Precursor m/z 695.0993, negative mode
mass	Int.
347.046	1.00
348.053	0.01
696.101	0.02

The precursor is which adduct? [2M-H]-. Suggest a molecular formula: C14H12N4O5S. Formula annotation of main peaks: 347.046 C14H11N4O5S-. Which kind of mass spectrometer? Bruker timsTOF Pro 2. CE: 20 eV. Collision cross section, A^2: 228.6.
